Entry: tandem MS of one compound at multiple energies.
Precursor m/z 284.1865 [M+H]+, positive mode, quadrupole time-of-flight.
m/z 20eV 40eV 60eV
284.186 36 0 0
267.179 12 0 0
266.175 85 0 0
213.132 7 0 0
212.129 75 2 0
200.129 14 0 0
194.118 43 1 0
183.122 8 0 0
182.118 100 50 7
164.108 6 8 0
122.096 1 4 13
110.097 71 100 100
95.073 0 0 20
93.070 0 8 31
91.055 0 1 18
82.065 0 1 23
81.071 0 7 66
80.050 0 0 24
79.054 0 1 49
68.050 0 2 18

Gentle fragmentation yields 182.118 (C10H16NO2+) as the main ion, while stronger fragmentation makes 110.097 (C7H12N+) the main ion.
fragments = 266.175 C15H24NO3+; 212.129 C11H18NO3+; 200.129 C10H18NO3+; 194.118 C11H16NO2+; 182.118 C10H16NO2+; 122.096 C8H12N+; 110.097 C7H12N+; 95.073 C6H9N+
formula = C15H25NO4
smiles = O=C(CCOC1CCOCC1)N1CCC(O)(C2CC2)C1
